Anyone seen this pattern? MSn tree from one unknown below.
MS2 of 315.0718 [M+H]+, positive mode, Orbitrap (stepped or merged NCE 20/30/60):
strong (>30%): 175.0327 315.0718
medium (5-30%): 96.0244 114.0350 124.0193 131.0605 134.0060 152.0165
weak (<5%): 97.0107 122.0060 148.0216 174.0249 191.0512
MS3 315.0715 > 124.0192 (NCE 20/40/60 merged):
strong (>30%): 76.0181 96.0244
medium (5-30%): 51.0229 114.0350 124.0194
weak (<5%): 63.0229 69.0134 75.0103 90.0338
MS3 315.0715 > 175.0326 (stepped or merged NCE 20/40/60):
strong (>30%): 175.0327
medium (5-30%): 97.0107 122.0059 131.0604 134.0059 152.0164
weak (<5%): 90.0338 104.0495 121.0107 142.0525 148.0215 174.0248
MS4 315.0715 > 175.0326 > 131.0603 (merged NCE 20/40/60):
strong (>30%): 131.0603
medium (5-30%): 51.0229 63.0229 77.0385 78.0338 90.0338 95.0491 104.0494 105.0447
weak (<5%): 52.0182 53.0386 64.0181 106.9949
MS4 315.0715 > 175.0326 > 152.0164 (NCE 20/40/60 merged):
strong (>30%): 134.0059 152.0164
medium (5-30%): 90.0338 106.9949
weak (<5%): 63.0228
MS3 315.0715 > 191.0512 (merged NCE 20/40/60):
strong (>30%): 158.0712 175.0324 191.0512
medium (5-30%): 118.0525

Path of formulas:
C15H12FN4OS+ -(C9H9N3S)-> C6H3FNO+
C15H12FN4OS+ -(C6H5FN2O)-> C9H7N2S+ -(CS)-> C8H7N2+
C15H12FN4OS+ -(C6H3FNO)-> C9H9N3S+
{"formula": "C15H11FN4OS", "smiles": "O=C(NCc1nccnc1-c1ccsc1)c1cncc(F)c1"}
